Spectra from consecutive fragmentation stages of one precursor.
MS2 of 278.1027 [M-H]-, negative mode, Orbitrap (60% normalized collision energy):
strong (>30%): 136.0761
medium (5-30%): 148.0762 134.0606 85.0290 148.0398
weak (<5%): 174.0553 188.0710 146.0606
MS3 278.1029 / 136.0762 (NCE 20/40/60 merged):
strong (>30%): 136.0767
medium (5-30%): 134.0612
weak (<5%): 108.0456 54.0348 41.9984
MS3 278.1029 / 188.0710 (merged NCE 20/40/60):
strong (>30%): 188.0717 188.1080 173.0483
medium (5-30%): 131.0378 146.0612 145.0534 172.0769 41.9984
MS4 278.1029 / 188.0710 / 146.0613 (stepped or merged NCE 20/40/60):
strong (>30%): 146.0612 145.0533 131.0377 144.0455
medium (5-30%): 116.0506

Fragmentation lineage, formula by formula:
C14H16NO5-, minus C6H6O4 gives C8H10NO-
C14H16NO5-, minus C3H6O3 gives C11H10NO2-, minus C2H2O gives C9H8NO-
1. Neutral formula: C14H17NO5
2. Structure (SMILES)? c1cc(NC(=O)C2CCC(C(=O)O)O2)c(C)c(O)c1C
